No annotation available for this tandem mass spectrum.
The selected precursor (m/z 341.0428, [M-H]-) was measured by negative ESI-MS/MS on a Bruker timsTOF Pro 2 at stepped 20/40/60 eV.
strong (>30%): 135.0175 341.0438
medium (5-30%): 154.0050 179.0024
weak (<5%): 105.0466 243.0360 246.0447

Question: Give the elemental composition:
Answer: C14H10ClF3N4O
Question: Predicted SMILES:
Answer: CC(c1nnc(-c2cccc(Cl)c2)o1)n1ccc(C(F)(F)F)n1
